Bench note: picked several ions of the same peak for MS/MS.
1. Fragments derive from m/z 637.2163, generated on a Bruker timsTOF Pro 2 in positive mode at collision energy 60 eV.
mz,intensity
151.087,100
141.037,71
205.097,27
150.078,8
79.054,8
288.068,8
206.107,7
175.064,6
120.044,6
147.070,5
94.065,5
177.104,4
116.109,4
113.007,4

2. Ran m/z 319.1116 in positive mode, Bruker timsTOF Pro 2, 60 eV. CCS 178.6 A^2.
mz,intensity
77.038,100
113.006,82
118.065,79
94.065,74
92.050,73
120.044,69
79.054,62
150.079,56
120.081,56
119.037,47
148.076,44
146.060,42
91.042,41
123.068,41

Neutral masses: 318.1045 from 637.2163 as [2M+H]+, 318.1043 from 319.1116 as [M+H]+.
{"formula": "C16H18N2O3S", "fragments": "from the [2M+H]+ precursor, 205.097 C11H13N2O2+, 151.087 C8H11N2O+, 141.037 C7H9OS+, 120.044 C7H6NO+, 79.054 C6H7+", "smiles": "CNC(=O)c1cccc(NC(=O)C(C)Sc2ccoc2C)c1"}
